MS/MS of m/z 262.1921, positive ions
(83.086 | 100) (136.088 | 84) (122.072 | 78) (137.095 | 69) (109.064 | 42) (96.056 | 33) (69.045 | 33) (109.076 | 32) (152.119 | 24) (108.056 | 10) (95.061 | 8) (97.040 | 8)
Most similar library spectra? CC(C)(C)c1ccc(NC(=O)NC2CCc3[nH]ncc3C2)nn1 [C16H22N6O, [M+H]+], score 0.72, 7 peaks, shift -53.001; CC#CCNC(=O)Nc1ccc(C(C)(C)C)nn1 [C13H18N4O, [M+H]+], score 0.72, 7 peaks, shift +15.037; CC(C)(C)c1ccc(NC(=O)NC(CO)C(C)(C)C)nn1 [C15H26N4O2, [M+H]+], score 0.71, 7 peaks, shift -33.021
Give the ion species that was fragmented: [M+H]+
Formula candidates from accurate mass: C12H24FN3O2 (-1.7 ppm), C15H23N3O (+2.7 ppm), C14H28ClNO (-4.3 ppm), C8H20FN9 (+8.6 ppm); 5 CHNOPSFCl formulas within 10 ppm
Which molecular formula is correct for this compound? C15H23N3O
Precursor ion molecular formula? C15H24N3O+
What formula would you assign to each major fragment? 136.088 C7H10N3+; 122.072 C6H8N3+; 109.064 C7H9O+; 96.056 C4H6N3+; 83.086 C6H11+
Note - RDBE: 6
Best-matching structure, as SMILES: CC1(C(=O)Nc2cnc(C(C)(C)C)nc2)CCCC1
Which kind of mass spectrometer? Bruker timsTOF Pro 2
CE: 60 eV
CCS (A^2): 172.3
